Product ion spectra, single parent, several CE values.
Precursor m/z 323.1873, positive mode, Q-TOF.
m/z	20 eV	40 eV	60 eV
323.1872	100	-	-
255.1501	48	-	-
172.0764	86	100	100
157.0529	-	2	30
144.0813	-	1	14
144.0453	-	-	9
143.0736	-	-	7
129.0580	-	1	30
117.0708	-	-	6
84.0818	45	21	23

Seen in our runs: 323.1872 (C19H23N4O+) tops the low-energy scan, 172.0764 (C11H10NO+) tops the high-energy scan.
adduct: [M+H]+
fragments: 255.1501 C16H19N2O+; 172.0764 C11H10NO+; 144.0813 C10H10N+; 129.0580 C9H7N+; 84.0818 C5H10N+
formula: C19H22N4O
smiles: C1C(n2ccnc2)CCCN1C(=O)c1c[nH]c2c(CC)cccc12
